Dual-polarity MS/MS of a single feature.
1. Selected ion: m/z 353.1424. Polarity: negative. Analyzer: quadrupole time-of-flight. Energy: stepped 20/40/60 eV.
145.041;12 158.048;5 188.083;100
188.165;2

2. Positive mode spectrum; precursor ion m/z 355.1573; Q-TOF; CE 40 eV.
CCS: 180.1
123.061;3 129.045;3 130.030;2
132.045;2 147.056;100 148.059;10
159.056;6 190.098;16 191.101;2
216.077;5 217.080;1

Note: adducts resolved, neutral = 354.1497 from 353.1424 as [M-H]-; 354.1500 from 355.1573 as [M+H]+.
Anyone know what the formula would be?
C19H19FN4O2
Base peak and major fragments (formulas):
from the [M-H]- precursor, 188.083 C10H10N3O-; 158.048 C9H6N2O-; 145.041 C8H5N2O-
Identify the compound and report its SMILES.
CN(Cc1nc2ccccc2c(=O)[nH]1)C(=O)NCCc1ccccc1F
Which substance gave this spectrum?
1-[2-(2-fluorophenyl)ethyl]-3-methyl-3-[(4-oxo-3,4-dihydroquinazolin-2-yl)methyl]urea
